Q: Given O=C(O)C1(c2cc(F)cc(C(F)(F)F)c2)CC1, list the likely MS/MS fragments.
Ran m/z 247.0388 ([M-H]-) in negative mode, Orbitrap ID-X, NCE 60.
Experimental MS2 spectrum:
s 30-100% at m/z 143.011 [C7H2F3-], 163.017 [C7H3F4-], 143.030 [C10H4F-], 68.995 [CF3-].
m 5-30% at m/z 92.995.
